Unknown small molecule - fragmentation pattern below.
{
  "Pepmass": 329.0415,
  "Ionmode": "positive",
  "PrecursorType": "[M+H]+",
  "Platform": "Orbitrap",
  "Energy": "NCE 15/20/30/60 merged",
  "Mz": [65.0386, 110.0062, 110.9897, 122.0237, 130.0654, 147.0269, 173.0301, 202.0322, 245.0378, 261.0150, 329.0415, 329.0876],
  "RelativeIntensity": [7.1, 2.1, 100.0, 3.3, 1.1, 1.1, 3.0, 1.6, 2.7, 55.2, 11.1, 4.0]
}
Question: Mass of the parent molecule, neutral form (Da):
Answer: 328.0340
Question: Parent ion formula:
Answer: C16H13N2O2S2+
Question: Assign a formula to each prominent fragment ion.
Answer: 261.0150 C12H9N2OS2+, 173.0301 C10H7NS+, 122.0237 C6H4NO2+, 110.9897 C5H3OS+, 65.0386 C5H5+
Question: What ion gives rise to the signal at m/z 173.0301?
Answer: C10H7NS+
Question: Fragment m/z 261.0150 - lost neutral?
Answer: C4H4O
Question: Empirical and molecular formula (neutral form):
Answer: C16H12N2O2S2
Question: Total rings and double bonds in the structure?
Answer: 12
Question: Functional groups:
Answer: amide, furan, thiophene
Question: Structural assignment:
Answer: O=C(c1cccs1)N1N=C(c2cccs2)CC1c1ccco1
